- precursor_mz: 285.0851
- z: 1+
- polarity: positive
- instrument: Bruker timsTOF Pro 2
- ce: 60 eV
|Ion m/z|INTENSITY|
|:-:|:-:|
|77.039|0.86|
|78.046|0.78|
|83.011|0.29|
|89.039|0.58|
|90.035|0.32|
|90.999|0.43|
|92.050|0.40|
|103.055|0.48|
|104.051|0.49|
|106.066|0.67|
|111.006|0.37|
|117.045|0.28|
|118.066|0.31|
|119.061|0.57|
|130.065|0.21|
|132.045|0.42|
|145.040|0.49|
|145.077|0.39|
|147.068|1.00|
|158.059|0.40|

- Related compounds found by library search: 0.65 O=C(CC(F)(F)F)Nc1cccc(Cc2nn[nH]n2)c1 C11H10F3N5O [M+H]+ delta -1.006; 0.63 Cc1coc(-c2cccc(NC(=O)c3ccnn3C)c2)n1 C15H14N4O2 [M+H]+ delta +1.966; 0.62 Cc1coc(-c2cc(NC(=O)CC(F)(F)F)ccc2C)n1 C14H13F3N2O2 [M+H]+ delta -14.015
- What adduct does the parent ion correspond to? [M+H]+
- Which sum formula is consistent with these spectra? C13H11F3N2O2
- Which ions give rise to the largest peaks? 158.059 C10H8NO+, 106.066 C7H8N+, 90.999 C3HF2O+, 78.046 C6H6+, 77.039 C6H5+
- Which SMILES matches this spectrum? FC(F)(F)CC(=O)Nc1cccc(-c2nc(C)co2)c1
